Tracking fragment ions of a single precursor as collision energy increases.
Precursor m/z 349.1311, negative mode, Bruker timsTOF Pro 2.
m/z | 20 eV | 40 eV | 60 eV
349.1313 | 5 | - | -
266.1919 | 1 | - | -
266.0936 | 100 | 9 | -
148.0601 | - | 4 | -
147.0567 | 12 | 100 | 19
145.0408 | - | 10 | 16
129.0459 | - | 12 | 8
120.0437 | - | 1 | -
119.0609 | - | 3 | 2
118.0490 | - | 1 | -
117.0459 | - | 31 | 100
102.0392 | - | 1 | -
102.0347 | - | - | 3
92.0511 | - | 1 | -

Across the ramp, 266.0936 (C15H12N3O2-) is the base peak at the low end and 117.0459 (C7H5N2-) at the high end.
{"adduct": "[M-H]-", "fragments": "266.0936 C15H12N3O2-, 147.0567 C8H7N2O-, 145.0408 C8H5N2O-, 129.0459 C8H5N2-, 117.0459 C7H5N2-", "formula": "C19H18N4O3", "smiles": "O=C1CN(C(=O)c2ccc(NC(=O)NC3CC3)cc2)c2ccccc2N1"}
